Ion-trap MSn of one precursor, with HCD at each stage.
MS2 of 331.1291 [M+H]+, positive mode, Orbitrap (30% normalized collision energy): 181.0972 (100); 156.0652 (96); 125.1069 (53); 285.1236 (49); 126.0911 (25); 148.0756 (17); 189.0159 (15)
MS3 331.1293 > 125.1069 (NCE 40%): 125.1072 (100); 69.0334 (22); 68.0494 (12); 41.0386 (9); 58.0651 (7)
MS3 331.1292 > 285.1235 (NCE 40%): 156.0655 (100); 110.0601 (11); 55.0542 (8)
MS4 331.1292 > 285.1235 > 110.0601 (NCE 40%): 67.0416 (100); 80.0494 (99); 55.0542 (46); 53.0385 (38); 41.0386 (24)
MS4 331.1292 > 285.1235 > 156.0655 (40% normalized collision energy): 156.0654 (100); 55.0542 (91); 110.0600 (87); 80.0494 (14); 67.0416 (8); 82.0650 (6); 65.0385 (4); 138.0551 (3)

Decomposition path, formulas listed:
C17H19N2O5+ -(C10H6O5)-> C7H13N2+
C17H19N2O5+ -(CH2O2)-> C16H17N2O3+ -(C10H9NO2)-> C6H8NO+
Question: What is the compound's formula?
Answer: C17H18N2O5
Question: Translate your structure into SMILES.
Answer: CCCc1nc(C(=O)N2CCOc3ccccc3C2C(=O)O)co1
